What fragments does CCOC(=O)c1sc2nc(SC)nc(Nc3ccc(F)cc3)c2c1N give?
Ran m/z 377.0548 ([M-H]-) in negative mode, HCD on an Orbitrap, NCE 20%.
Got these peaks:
#mz	Relative intensity
377.053	100.0
331.012	29.2
349.022	19.8
303.017	7.8
